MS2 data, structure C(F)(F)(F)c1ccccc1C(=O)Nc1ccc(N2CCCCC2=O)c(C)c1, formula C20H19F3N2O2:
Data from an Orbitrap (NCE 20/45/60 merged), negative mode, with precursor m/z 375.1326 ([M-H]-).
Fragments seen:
m/z	интенсивность	отнесение
375.1329	0.65	C20H18F3N2O2-
229.0977	0.03	C13H13N2O2-
189.0165	0.05
173.0718	0.07	C10H9N2O-
145.0267	1.00	C7H4F3-
44.9977	0.06
